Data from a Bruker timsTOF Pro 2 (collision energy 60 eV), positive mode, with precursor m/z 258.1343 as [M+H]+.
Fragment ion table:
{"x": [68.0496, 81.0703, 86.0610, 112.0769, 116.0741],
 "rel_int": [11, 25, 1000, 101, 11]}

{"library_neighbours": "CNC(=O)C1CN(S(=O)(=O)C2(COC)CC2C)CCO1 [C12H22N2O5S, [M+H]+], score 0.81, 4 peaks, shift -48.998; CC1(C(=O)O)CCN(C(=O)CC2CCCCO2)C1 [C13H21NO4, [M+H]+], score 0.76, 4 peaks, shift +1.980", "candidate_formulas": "C9H20FNO6 (-1.7 ppm), C8H15F4N5 (+2.6 ppm), C12H19NO5 (+2.7 ppm), C13H20FNOS (+8.0 ppm); 11 CHNOPSFCl formulas within 10 ppm", "formula": "C12H19NO5", "fragments": "112.0769 C6H10NO+; 86.0610 C4H8NO+", "groups": "carboxylic acid; amide; morpholine", "smiles": "C1(COC(C)C(=O)N2CCOCC2C(=O)O)CC1"}
